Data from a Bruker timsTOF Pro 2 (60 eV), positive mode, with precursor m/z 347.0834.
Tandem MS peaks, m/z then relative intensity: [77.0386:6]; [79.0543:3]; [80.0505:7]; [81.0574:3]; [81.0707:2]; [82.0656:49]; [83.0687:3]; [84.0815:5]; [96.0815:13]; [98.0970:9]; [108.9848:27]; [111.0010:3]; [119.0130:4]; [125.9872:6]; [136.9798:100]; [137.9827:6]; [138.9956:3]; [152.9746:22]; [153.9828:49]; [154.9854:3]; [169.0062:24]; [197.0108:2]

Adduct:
[M+H]+
Exact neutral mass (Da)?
346.0754
Report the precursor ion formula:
C14H20ClN2O4S+
Write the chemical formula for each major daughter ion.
98.0970 C6H12N+; 96.0815 C6H10N+; 82.0656 C5H8N+
Note: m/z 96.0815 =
C6H10N+
Assign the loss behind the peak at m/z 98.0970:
C8H8ClNO4S
What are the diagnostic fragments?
84.0815 = tetrahydropyridinium (piperidine type); 77.0386 = phenyl
Predicted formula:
C14H19ClN2O4S
Rings/DBs:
6
Functional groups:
ester; methoxy; secondary amine; sulfonamide; benzene ring; piperidine; aryl chloride
What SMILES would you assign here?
COC(=O)c1ccc(S(=O)(=O)NCC2CCCNC2)cc1Cl
Molecule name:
methyl 2-chloro-4-{[(piperidin-3-yl)methyl]sulfamoyl}benzoate
